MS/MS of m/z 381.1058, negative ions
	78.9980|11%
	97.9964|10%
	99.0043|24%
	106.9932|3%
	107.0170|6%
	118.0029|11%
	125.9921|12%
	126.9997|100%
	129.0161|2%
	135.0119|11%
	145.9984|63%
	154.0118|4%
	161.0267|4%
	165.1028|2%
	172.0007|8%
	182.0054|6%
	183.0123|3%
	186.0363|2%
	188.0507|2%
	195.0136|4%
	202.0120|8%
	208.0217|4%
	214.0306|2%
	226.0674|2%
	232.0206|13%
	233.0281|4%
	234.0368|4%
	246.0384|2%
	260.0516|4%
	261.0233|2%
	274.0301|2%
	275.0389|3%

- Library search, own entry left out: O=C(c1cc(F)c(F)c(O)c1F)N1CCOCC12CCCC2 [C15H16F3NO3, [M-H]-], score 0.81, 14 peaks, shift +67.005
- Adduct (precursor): [M-H]-
- Mass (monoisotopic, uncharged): 382.1140
- Proposed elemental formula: C18H17F3N2O4
- Structure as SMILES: CC(=O)NCc1ccc(C2CCCN2C(=O)c2cc(F)c(F)c(O)c2F)o1
- Which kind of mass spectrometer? Bruker timsTOF Pro 2
- Collision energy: 60 eV
- CCS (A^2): 190.4
